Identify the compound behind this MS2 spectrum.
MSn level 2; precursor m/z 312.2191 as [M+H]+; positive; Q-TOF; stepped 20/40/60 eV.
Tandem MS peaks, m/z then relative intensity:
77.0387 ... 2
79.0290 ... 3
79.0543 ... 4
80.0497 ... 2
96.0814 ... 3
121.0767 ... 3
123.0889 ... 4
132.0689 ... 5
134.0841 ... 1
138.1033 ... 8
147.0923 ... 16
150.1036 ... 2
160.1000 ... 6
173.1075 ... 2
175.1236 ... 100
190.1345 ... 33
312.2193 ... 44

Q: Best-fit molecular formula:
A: C18H25N5
Q: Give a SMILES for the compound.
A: CC(C)c1nccc(N2CCCC2c2nc3c([nH]2)CCCC3)n1
Q: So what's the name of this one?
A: 2-{1-[2-(propan-2-yl)pyrimidin-4-yl]pyrrolidin-2-yl}-4,5,6,7-tetrahydro-1H-1,3-benzodiazole
